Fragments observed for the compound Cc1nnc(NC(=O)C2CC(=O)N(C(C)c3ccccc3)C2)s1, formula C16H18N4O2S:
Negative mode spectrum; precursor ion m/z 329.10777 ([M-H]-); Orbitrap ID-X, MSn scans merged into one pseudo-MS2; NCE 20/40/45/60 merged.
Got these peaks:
256.10909:100 202.08737:35[C12H12NO2-] 41.01436:24 329.10787:14[C16H17N4O2S-] 122.01221:12 41.99837:12[CNO-] 68.00155:12 174.09247:9[C11H12NO-] 114.01309:7[C3H4N3S-] 97.01701:6[C4H3NO2-] 57.97556:6 95.02512:6[C4H3N2O-] 123.02003:5[C5H3N2O2-] 55.01882:4[C3H3O-] 152.04649:4 72.98653:3 66.03482:3[C4H4N-] 96.00911:3[C4H2NO2-] 40.00654:3
